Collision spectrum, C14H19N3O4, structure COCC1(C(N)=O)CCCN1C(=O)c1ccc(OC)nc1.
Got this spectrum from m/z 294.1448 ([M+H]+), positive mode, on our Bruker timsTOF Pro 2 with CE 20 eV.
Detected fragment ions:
114.091,"2" C6H12NO+; 136.040,"100" C7H6NO2+; 138.053,"4"; 249.124,"50" C13H17N2O3+; 262.119,"7" C13H16N3O3+; 294.145,"95" C14H20N3O4+
Ion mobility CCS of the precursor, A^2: 167.1
